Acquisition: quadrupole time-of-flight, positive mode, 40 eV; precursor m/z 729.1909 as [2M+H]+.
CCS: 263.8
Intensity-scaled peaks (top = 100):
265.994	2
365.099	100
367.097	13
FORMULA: C17H20N2O3S2
RDBE: 9
GROUPS: amide, aniline nitrogen, sulfonamide, benzene ring, piperidine, thiophene
SMILES: CC1CCCN(C(=O)c2ccc(NS(=O)(=O)c3cccs3)cc2)C1
NAME: N-[4-(3-methylpiperidine-1-carbonyl)phenyl]thiophene-2-sulfonamide
